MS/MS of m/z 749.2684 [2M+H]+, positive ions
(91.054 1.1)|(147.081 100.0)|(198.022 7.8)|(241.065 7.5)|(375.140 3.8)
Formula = C19H22N2O4S
Fragments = 198.022 C8H8NO3S+, 147.081 C10H11O+
Smiles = C=CCOc1ccc(CN(C)C(=O)c2cccc(S(=O)(=O)NC)c2)cc1
Instrument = Bruker timsTOF Pro 2
Collision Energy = 40 eV
Ccs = 265.4
